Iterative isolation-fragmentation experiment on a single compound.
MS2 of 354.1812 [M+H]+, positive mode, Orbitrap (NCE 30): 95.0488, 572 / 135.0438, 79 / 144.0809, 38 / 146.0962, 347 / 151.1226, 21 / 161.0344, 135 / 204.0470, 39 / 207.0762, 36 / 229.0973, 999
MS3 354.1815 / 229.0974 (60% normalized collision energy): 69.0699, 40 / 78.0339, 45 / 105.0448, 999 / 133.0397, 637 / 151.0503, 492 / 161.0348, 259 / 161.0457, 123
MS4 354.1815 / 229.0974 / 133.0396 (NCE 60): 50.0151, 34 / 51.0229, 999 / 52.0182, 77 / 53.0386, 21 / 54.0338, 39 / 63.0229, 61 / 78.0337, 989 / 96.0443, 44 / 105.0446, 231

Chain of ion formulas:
C20H24N3O3+, minus C7H11NO gives C13H13N2O2+, minus C6H8O gives C7H5N2O+
formula: C20H23N3O3
smiles: Cc1ccoc1CN(C)C(=O)c1ccc2c(c1)[nH]c(=O)n2C1CCCC1
